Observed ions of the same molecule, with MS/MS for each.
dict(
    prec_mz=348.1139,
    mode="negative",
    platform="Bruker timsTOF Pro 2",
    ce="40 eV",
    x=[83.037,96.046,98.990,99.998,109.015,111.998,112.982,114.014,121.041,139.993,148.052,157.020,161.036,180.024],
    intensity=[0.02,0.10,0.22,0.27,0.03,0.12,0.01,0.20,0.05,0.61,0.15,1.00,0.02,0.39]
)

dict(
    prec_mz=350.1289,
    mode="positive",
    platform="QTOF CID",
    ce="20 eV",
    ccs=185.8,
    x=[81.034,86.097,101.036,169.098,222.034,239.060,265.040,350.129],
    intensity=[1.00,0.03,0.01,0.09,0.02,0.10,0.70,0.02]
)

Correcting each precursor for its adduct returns 349.1212 from 348.1139 as [M-H]-; 349.1216 from 350.1289 as [M+H]+.
FORMULA	C15H19N5O3S
FRAGMENTS	from the [M-H]- precursor, 180.024 C7H6N3OS-, 157.020 C4H5N4OS-, 139.993 C4H2N3OS-, 114.014 C3H4N3S-, 99.998 C2H2N3S-
SMILES	O=C(CSc1nncn1Cc1ccco1)NC(=O)NC1CCCC1
